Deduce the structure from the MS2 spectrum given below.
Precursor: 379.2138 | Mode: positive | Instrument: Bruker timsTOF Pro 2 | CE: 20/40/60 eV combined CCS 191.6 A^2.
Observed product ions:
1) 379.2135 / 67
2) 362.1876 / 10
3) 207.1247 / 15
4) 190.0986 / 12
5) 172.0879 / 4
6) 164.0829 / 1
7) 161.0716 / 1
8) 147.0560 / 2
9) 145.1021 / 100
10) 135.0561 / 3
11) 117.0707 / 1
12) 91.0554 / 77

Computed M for [M+H]+: 379.2138 - 1.0073 = 378.2065
Accurate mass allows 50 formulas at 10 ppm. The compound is C22H26N4O2 (+2.5 ppm, 12 rings plus double bonds).
Top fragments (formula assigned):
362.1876 C22H24N3O2+, loss of ammonia (H3N)
207.1247 C10H15N4O+, loss of C12H12O
190.0986 C10H12N3O+, loss of C12H15NO
172.0879 C10H10N3+, loss of C12H17NO2
145.1021 C11H13+, loss of C11H14N4O2
91.0554 C7H7+, loss of C15H20N4O2
Correct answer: NC(=O)c1cccnc1N1CCN(C(=O)C2(c3ccccc3)CCCC2)CC1 with formula C22H26N4O2
